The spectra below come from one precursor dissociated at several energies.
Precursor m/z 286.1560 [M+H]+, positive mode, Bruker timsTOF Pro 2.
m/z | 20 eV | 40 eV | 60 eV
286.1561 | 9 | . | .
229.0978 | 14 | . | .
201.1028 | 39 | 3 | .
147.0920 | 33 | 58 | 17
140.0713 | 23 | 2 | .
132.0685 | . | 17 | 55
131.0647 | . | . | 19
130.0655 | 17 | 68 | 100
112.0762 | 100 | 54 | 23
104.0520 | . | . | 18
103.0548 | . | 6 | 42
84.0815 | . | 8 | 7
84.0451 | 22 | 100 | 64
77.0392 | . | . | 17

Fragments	229.0978 C13H13N2O2+, 201.1028 C12H13N2O+, 147.0920 C9H11N2+, 132.0685 C8H8N2+, 112.0762 C6H10NO+, 103.0548 C8H7+, 84.0451 C4H6NO+, 77.0392 C6H5+
Formula	C16H19N3O2
Smiles	c1(CC)ccccc1-c1noc(C2CC(=O)N(CC)C2)n1
Name	1-ethyl-4-[3-(2-ethylphenyl)-1,2,4-oxadiazol-5-yl]pyrrolidin-2-one
